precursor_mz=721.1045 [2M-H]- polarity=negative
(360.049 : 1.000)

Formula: C16H15N3O3S2
Instrument: Bruker timsTOF Pro 2
Collision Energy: 20 eV
Ccs: 270.3
